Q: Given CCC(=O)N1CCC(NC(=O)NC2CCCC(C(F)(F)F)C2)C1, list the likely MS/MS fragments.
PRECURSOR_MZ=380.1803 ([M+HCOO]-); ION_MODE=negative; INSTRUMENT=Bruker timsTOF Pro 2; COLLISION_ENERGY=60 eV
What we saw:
66.036   162 | 72.045   25 | 79.056   46 | 81.046   86 | 84.046   106 | 86.062   702 | 98.062   62 | 104.050   58 | 106.069   107 | 110.071   62 | 111.056   183 | 111.060   175 | 112.078   74 | 124.055   219 | 130.054   43 | 139.088   1000 | 141.104   659 | 144.061   77 | 184.108   29 | 191.081   69
